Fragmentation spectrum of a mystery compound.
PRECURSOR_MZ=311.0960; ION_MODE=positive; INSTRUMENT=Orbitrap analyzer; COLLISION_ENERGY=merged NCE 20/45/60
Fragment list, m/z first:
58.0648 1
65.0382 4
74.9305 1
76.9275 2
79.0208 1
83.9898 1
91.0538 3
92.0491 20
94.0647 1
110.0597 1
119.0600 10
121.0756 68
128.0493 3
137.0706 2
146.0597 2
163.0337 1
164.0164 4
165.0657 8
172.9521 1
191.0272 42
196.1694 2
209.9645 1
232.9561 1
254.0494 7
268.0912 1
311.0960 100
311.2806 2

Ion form [M+H]+; neutral M computed as 311.0960 - 1.0073 = 310.0887.
Formula: C16H14N4OS, -0.4 ppm, RDBE 12 (one of 30 candidates at 5 ppm).
Subformula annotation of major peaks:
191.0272 C9H7N2OS+, loss of C7H8N2
121.0756 C7H9N2+, loss of C9H6N2OS
119.0600 C7H7N2+, loss of C9H8N2OS
Fragment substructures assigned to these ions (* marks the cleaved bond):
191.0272 *C(=O)Nc1nc2c(C)cccc2s1
121.0756 *c1cc2c(nn1)CCC2
119.0600 *c1cc2c(nn1)CCC2
Annotation: Cc1cccc2sc(NC(=O)c3cc4c(nn3)CCC4)nc12, C16H14N4OS
